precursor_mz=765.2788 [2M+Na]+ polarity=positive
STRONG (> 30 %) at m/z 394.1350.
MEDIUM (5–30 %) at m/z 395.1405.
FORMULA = C17H20F3N3O3
INSTRUMENT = Bruker timsTOF Pro 2
COLLISION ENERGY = stepped 20/40/60 eV
CCS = 258.2
